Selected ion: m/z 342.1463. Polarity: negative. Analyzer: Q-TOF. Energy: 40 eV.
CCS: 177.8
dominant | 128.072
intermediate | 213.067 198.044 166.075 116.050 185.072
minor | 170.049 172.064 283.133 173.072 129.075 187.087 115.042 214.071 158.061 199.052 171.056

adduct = [M-H]-
formula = C18H21N3O4
smiles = CN(CC(=O)N1CCC(C(=O)O)CC1)C(=O)c1cccc(CC#N)c1
